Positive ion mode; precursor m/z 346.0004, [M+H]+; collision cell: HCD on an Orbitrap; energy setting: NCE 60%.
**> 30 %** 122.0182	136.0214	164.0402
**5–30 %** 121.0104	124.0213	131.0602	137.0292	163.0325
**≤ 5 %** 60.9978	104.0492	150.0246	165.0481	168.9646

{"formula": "C15H12BrN3S", "smiles": "Cn1c(=NN=Cc2ccc(Br)cc2)sc2ccccc21"}
